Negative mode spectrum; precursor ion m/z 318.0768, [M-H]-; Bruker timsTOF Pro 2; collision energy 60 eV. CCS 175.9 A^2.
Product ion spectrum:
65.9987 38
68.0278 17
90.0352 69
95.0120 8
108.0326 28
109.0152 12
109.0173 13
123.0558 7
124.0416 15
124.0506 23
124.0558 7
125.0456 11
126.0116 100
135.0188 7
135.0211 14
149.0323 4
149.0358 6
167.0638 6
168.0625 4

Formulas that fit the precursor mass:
C14H14ClN5O2 (+1.5 ppm), C13H22NO2PS2 (+3.5 ppm), C9H15Cl2N9 (+4.2 ppm), C9H14ClF4N5O (+5.6 ppm), C9H12ClF2N9 (-9.9 ppm); 68 CHNOPSFCl formulas within 10 ppm
Anyone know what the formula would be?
C14H14ClN5O2
Assign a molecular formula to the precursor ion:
C14H13ClN5O2-
Substructure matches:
amide; lactam; benzene ring; aryl chloride
What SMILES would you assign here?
CN(C(=O)c1c[nH]nn1)C1CCN(c2ccccc2Cl)C1=O
